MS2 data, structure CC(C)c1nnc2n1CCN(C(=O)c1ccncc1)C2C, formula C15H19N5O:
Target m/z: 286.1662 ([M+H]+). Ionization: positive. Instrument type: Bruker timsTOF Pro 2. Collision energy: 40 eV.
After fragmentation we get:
165.114, 21% = C8H13N4+ | 149.072, 9% = C8H9N2O+ | 138.103, 100% = C7H12N3+ | 123.080, 27% | 122.072, 13% = C6H8N3+ | 121.076, 13% = C7H9N2+ | 106.029, 21% = C6H4NO+ | 96.056, 11% = C4H6N3+
CCS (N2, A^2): 171.7
